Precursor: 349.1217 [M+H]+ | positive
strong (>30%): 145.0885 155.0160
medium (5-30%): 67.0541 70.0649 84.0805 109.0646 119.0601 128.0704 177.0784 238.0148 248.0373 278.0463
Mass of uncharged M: 348.1144
Formula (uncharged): C17H20N2O4S
Determine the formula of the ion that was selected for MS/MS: C17H21N2O4S+
Number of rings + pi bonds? 9
Annotated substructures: amide; alcohol; benzene ring; pyrrolidine
Please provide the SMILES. Cc1ccc(S(=O)(=O)n2ccc(C(=O)N3CCC(CO)C3)c2)cc1
Which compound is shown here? {1-[1-(4-methylbenzenesulfonyl)-1H-pyrrole-3-carbonyl]pyrrolidin-3-yl}methanol
Instrument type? Orbitrap ID-X
Collision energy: NCE 45
